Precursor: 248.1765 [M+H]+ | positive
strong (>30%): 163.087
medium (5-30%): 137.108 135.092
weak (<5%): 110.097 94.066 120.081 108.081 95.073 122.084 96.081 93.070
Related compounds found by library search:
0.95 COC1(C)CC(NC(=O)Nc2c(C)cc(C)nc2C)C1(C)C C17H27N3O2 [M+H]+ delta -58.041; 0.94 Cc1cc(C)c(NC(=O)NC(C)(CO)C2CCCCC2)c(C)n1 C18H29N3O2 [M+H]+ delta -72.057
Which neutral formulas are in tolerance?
C11H22FN3O2 (-1.5 ppm), C14H21N3O (+3.1 ppm), C12H26NO2P (-3.6 ppm), C13H26ClNO (-4.3 ppm), C7H18FN9 (+9.3 ppm)
Formula:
C14H21N3O
Fragmentation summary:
163.087 C9H11N2O+, 137.108 C8H13N2+, 135.092 C8H11N2+, 94.066 C6H8N+
Top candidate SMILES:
Cc1cc(C)c(NC(=O)NC2CCCC2)c(C)n1
Proper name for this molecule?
3-cyclopentyl-1-(2,4,6-trimethylpyridin-3-yl)urea
Instrument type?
Bruker timsTOF Pro 2
CE:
40 eV
